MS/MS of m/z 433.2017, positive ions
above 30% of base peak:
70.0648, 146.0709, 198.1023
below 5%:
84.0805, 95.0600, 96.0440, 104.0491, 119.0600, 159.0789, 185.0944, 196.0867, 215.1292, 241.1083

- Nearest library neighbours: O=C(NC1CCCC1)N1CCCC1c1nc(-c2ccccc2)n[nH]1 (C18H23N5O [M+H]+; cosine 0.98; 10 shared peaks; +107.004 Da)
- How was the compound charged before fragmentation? [M+H]+
- Anyone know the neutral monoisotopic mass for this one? 432.1944
- What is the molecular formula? C20H28N6O3S
- Which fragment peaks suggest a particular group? 84.0805 = tetrahydropyridinium (piperidine type), 70.0648 = pyrrolinium (proline/pyrrolidine immonium)
- Please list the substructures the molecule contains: sulfonamide; urea; benzene ring; piperidine; pyrrolidine
- Structure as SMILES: CCS(=O)(=O)N1CCC(NC(=O)N2CCCC2c2nc(-c3ccccc3)n[nH]2)CC1
- Which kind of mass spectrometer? Orbitrap ID-X
- Energy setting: 60% (normalized)
